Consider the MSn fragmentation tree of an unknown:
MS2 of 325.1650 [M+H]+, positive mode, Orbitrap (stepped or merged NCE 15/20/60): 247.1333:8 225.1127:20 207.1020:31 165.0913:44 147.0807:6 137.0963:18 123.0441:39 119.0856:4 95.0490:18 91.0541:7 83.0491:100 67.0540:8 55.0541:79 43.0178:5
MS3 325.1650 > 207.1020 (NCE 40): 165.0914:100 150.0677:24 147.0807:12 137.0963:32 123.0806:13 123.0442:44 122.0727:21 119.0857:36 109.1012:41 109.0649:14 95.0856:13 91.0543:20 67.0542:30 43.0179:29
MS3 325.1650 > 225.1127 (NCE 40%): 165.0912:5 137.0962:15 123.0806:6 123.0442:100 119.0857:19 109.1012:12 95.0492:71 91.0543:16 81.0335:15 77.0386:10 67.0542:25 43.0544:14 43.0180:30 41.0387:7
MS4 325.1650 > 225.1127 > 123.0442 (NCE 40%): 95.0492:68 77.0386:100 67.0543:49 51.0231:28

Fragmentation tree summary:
C17H25O6+ -(C5H10O3)-> C12H15O3+
C17H25O6+ -(C5H8O2)-> C12H17O4+ -(C5H10O2)-> C7H7O2+
formula	C17H24O6
np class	Terpenoids; Sesquiterpenoids
smiles	CC=C(C)C(=O)OC1C=C(CO)C(=O)C(OC(C)=O)C1C(C)C
main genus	Sphaeranthus
